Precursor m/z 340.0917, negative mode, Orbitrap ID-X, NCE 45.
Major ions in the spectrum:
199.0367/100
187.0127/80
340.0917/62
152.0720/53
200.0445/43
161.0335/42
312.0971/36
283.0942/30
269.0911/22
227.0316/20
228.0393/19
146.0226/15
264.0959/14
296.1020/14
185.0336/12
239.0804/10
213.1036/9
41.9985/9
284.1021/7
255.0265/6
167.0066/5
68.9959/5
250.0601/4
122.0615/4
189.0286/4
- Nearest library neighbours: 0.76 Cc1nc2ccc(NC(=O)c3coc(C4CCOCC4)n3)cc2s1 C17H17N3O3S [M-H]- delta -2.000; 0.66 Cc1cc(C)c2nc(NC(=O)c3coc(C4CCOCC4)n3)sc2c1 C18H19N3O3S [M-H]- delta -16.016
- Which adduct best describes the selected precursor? [M-H]-
- Molecular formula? C15H14F3N3O3
- SMILES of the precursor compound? O=C(Nc1ccc(C(F)(F)F)nc1)c1coc(C2CCOCC2)n1
